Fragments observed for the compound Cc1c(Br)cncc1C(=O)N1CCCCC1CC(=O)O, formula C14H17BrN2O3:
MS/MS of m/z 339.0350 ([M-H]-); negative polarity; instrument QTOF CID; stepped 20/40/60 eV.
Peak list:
strong (>30%): 78.919 [Br-] 295.045 [C13H16BrN2O-] 339.035 [C14H16BrN2O3-]
medium (5-30%): 169.961 [C6H5BrN-]
Ion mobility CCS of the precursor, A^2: 170.0
